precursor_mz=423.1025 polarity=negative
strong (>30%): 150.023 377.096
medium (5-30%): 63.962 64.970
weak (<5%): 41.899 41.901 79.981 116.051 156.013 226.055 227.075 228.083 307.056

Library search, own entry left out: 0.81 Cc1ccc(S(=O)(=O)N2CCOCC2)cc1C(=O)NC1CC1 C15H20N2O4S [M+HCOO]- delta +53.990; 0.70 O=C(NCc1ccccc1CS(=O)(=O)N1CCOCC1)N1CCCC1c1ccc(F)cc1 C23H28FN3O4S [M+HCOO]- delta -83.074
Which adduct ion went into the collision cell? [M+HCOO]-
Formula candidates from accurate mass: C18H19FN2O4S (-1.7 ppm), C24H14F4 (+3.0 ppm), C15H20F2N2O5S (-4.8 ppm); 77 CHNOPSFCl formulas within 5 ppm
Which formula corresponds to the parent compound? C18H19FN2O4S
Assign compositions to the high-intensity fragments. 377.096 C18H18FN2O4S-; 150.023 C4H8NO3S-; 64.970 HO2S-; 63.962 O2S-
Which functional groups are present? amide; sulfonamide; benzene ring; aryl fluoride
Please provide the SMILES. c1(C(=O)Nc2ccc(F)c(C)c2)cccc(S(=O)(=O)NC2CCOC2)c1
Which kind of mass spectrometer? Orbitrap ID-X
CE: NCE 15/20/60 merged
